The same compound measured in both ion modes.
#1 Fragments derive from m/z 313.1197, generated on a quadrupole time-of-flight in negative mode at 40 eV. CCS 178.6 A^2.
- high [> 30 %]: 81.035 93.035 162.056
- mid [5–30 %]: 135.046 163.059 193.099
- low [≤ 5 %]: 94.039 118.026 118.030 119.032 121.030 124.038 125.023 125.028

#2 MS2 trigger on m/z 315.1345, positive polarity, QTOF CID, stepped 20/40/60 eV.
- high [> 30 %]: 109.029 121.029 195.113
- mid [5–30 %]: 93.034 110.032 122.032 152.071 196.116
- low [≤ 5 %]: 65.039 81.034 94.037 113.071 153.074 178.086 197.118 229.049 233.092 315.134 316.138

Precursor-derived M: 314.1270 from 313.1197 as [M-H]-, 314.1272 from 315.1345 as [M+H]+.
Molecular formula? C17H18N2O4. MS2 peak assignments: from the [M-H]- precursor, 193.099 C10H13N2O2-, 162.056 C9H8NO2-, 135.046 C8H7O2-, 93.035 C6H5O-, 81.035 C5H5O-. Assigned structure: Cc1ccoc1C(=O)N1CCN(C(=O)c2ccccc2O)CC1.
